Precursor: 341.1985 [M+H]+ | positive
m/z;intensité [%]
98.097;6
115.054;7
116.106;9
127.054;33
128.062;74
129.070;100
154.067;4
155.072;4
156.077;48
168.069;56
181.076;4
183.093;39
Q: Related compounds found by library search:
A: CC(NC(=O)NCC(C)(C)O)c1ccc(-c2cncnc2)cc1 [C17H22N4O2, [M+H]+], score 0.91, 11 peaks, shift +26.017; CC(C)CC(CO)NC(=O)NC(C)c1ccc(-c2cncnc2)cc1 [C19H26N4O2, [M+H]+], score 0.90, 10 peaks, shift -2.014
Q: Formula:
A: C19H24N4O2
Q: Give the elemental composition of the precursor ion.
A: C19H25N4O2+
Q: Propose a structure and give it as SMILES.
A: CC(NC(=O)N1CCOC(C)C1C)c1ccc(-c2cncnc2)cc1
Q: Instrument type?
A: Bruker timsTOF Pro 2
Q: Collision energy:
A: 60 eV
Q: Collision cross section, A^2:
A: 192.1
